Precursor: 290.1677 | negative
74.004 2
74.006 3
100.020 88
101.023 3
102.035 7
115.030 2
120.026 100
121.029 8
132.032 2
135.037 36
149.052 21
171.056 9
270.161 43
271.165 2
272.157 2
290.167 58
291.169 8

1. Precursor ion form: [M-H]-
2. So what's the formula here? C16H22FN3O
3. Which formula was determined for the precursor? C16H21FN3O-
4. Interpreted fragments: 270.161 C16H20N3O-, 135.037 C7H4FN2-, 120.026 C7H3FN-
5. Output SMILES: CC1CCN(CC(O)CNc2ccc(C#N)cc2F)CC1
6. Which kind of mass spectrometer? Bruker timsTOF Pro 2
7. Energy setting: stepped 20/40/60 eV
8. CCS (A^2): 176.2
